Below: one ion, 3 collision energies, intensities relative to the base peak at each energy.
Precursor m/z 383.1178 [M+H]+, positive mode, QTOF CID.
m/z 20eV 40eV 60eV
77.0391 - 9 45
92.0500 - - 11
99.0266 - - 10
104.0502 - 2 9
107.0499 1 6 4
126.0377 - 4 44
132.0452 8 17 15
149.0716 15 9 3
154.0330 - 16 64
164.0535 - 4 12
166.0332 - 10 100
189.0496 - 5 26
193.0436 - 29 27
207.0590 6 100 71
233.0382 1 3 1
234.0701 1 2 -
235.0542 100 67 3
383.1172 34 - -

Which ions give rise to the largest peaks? 207.0590 C10H11N2OS+, 193.0436 C9H9N2OS+, 189.0496 C10H9N2S+, 149.0716 C8H9N2O+, 77.0391 C6H5+
Best-fit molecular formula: C19H18N4O3S
Structural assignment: c12[nH]c(CCc3nc(COc4ccccc4)no3)nc(=O)c1c(C)c(C)s2
